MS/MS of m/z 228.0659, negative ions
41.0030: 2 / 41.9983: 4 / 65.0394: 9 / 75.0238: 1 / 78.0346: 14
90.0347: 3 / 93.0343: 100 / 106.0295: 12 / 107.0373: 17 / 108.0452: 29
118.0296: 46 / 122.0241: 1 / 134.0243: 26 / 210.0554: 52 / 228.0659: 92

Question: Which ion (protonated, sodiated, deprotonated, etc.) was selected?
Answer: [M-H]-
Question: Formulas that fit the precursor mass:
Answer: C8H11F4NO2 (+2.6 ppm), C13H11NO3 (-3.1 ppm), C6H8FN7O2 (+3.6 ppm); 7 CHNOPSFCl formulas within 5 ppm
Question: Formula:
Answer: C13H11NO3
Question: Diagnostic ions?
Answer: 41.9983 = cyanate
Question: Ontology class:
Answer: Anilides
Question: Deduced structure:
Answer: c1(O)ccc(NC(=O)c2ccccc2O)cc1
Question: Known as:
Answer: osalmid
Question: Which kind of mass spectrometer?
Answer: Orbitrap ID-X, MSn scans merged into one pseudo-MS2
Question: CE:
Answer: stepped or merged NCE 20/40/45/60
